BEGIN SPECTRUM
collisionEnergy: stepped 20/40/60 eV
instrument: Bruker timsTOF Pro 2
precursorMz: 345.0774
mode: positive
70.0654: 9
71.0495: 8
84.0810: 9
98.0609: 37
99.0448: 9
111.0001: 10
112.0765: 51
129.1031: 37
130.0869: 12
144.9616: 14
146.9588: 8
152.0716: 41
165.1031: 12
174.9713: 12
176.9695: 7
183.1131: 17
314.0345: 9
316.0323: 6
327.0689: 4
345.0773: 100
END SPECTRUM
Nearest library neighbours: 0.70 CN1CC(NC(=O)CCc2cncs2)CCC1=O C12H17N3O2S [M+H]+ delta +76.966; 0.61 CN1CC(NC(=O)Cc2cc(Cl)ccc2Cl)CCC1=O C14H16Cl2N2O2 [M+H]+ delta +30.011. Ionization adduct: [M+H]+. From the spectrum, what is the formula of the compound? C15H18Cl2N2O3. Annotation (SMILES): CN1CC(NC(=O)CCOc2cc(Cl)cc(Cl)c2)CCC1=O.
